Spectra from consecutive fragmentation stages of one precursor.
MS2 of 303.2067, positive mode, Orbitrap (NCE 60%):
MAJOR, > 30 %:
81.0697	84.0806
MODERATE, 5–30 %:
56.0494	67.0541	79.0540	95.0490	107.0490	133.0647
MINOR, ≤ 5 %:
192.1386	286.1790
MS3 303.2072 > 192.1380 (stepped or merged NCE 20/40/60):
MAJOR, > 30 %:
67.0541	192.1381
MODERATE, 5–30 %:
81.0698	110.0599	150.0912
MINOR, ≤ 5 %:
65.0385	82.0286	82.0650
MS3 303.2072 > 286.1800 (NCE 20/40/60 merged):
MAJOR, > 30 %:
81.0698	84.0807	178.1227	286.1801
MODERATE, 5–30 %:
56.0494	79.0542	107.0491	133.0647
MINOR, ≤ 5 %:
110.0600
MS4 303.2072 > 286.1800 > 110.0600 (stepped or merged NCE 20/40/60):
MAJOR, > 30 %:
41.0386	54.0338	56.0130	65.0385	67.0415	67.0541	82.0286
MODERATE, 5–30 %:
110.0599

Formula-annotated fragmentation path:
C18H27N2O2+ -(C6H9NO)-> C12H18NO+
C18H27N2O2+ -(H3N)-> C18H24NO2+ -(C12H16O)-> C6H8NO+
adduct: [M+H]+
formula: C18H26N2O2
smiles: NC1CCC(C(=O)N2CCC(Oc3ccccc3)CC2)CC1
